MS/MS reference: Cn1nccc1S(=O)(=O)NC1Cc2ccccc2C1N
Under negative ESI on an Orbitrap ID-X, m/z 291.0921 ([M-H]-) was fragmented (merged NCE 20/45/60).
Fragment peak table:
Tall [> 30 %]: 77.9650 [NO2S-]	160.0180 [C4H6N3O2S-]	291.0916 [C13H15N4O2S-]
Medium [5–30 %]: 54.0344 [C3H4N-]	81.0453 [C4H5N2-]	145.0071 [C4H5N2O2S-]
Short [≤ 5 %]: 81.0327	96.0562
